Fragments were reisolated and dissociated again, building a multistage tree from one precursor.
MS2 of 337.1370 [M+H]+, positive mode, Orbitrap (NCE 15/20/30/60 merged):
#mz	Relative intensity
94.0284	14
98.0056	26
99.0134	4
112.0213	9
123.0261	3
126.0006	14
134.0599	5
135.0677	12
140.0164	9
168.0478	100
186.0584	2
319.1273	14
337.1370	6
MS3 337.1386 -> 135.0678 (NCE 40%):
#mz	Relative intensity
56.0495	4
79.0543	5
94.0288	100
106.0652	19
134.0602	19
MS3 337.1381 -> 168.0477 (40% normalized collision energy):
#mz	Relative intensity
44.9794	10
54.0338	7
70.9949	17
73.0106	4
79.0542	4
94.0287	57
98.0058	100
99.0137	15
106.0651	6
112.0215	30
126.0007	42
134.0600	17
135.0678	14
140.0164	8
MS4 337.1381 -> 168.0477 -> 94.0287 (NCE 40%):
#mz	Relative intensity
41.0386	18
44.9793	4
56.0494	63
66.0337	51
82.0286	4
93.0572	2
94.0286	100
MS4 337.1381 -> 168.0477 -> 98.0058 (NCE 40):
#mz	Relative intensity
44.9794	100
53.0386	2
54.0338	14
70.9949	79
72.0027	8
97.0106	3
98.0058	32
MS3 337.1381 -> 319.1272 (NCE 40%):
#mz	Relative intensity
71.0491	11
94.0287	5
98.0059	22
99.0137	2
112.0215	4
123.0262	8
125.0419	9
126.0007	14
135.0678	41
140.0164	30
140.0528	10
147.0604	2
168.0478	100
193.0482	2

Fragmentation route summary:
C17H22FN2O2S+ -(C9H13FNOS)-> C8H9NO+
C17H22FN2O2S+ -(C9H12FNO)-> C8H10NOS+ -(C4H6O)-> C4H4NS+
C17H22FN2O2S+ -(H2O)-> C17H20FN2OS+
FORMULA	C17H21FN2O2S
SMILES	OC(C)(CNCc1cnc(C2CCCO2)s1)c1ccc(F)cc1
